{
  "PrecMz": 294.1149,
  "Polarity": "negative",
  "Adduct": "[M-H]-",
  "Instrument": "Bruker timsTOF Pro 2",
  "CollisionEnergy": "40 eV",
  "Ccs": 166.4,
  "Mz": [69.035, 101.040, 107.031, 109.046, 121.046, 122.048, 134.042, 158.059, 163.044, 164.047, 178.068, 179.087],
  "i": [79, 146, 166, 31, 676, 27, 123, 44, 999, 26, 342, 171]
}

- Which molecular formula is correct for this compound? C15H18FNO4
- Can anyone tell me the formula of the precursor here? C15H17FNO4-
- Functional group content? carboxylic acid, amide, benzene ring, aryl fluoride
- Proposed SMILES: CN(CC(=O)O)C(=O)c1ccc(F)c(COCC2CC2)c1
